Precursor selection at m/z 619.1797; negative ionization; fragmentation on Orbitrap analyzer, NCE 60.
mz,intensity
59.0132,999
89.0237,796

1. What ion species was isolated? [M+Cl]-
2. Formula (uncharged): C27H36O14
3. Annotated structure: COc1c2c(cc3oc(C)cc(=O)c13)OC(C(C)(C)OC1OC(COC3OCC(O)(CO)C3O)C(O)C(O)C1O)C2
